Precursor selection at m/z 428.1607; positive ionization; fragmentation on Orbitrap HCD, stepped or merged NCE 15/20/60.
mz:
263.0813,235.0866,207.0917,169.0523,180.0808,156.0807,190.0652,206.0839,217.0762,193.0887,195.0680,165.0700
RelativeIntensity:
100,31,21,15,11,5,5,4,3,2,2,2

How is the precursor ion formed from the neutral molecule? [M+H]+
What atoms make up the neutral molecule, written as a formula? C25H21N3O4
Identify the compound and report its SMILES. O=C(Cn1nc(-c2cccc3ccccc23)ccc1=O)NC(Cc1ccccc1)C(=O)O
